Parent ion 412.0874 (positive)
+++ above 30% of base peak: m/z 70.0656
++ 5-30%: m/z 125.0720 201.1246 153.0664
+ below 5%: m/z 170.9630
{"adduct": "[M+H]+", "neutral_mass": "411.0794", "formula": "C17H22BrN3O4", "fragments": "201.1246 C9H17N2O3+, 153.0664 C7H9N2O2+, 125.0720 C6H9N2O+, 70.0656 C4H8N+", "diagnostic_ions": "70.0656 = pyrrolinium (proline/pyrrolidine immonium)", "smiles": "CCOC(=O)CNC(=O)C1CCCN1C(=O)NCc1cccc(Br)c1", "instrument": "Bruker timsTOF Pro 2", "collision_energy": "40 eV", "ccs": "197.4"}
